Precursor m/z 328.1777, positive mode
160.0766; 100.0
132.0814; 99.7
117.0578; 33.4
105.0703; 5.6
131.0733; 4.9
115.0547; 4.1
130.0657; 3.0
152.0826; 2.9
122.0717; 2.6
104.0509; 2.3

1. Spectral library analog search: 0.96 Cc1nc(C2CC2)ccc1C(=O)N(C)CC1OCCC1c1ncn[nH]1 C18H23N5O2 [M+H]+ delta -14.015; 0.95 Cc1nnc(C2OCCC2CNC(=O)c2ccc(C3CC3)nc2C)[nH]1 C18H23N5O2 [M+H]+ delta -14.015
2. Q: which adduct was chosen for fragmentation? [M+H]+
3. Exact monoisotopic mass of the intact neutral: 327.1695
4. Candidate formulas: C17H21N5O2 (+2.7 ppm), C13H29NO6S (-3.5 ppm), C12H21F4N5O (+6.7 ppm); 30 CHNOPSFCl formulas within 10 ppm
5. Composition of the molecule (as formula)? C17H21N5O2
6. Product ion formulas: 160.0766 C10H10NO+, 132.0814 C9H10N+, 131.0733 C9H9N+, 117.0578 C8H7N+, 115.0547 C9H7+
7. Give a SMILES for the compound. C1CC(CNC(=O)c2ccc(C3CC3)nc2C)C(c2ncn[nH]2)O1
8. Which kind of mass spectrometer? Bruker timsTOF Pro 2
9. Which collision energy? 40 eV
10. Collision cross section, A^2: 181.9
